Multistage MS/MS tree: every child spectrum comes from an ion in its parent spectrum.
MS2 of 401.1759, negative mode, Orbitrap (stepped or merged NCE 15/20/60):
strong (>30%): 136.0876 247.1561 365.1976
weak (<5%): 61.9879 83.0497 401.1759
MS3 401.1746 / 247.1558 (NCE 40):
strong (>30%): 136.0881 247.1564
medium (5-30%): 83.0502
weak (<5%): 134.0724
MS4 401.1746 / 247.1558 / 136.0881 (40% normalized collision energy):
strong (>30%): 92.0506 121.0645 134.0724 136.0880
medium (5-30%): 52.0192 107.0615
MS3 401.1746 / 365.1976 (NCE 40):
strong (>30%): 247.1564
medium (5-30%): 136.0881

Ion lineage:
C21H26ClN4O2-, minus C8H7ClO gives C13H19N4O-, minus C6H9NO gives C7H10N3-
C21H26ClN4O2-, minus ClH gives C21H25N4O2-
Adduct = [M+Cl]-
Formula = C21H26N4O2
Smiles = C1CCc2nn(C)c(NC(=O)C3CCCN(C(=O)Cc4ccccc4)C3)c21
